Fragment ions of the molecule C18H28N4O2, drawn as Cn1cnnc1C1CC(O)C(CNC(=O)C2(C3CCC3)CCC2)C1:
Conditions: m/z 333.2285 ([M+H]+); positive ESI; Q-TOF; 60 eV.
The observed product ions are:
77.0394 28
79.0547 26
81.0703 17
84.0560 37
110.0716 14
146.0718 31
147.0798 42
150.1030 11
162.1031 100
197.1403 21
